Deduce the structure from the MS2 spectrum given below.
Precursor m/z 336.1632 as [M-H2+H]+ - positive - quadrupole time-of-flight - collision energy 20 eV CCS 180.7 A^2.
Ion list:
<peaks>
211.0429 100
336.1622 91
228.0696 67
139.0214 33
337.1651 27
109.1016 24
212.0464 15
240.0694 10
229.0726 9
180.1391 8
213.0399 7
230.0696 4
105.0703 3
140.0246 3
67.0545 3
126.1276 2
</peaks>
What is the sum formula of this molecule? C18H27NO3S. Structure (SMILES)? Cc1ccccc1CS(=O)(=O)C(C)C(=O)N1CC(C)CC(C)C1. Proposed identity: 1-(3,5-dimethylpiperidin-1-yl)-2-[(2-methylphenyl)methanesulfonyl]propan-1-one.
